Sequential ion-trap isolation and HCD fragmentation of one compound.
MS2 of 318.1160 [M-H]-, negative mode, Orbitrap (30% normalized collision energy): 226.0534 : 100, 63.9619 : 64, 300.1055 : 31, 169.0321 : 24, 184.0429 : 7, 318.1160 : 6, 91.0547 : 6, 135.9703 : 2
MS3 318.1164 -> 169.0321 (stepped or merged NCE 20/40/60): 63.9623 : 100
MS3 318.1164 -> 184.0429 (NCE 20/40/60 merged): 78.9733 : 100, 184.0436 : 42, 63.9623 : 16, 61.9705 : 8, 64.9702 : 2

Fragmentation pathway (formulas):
C17H20NO3S- -(C9H11NO)-> C8H9O2S-
C17H20NO3S- -(C9H10O)-> C8H10NO2S-
- Based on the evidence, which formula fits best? C17H21NO3S
- Suggested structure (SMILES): Cc1cccc(CS(=O)(=O)NCC(O)Cc2ccccc2)c1
